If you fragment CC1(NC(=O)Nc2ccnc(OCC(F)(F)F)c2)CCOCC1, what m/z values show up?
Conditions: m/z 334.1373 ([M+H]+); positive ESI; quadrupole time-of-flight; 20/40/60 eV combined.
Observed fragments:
ProductMz	rel_int	Ion
82.053	0.06	C4H6N2+
93.045	0.13
110.048	0.10
173.053	0.05
193.060	1.00
219.038	0.10	C8H6F3N2O2+
334.138	0.25	C14H19F3N3O3+
CCS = 180.4
